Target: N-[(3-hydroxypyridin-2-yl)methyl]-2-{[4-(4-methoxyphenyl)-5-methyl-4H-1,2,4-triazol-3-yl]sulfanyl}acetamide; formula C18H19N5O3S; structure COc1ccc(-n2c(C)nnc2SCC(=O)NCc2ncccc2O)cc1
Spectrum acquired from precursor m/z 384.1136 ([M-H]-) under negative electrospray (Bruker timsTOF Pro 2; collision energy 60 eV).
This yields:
+++ >30%: 123.056 [C6H7N2O-],107.038
++ 5-30%: 173.060,161.035,121.040 [C6H5N2O-]
+ <5%: 94.030 [C5H4NO-],132.032,188.082
Collision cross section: 185.2
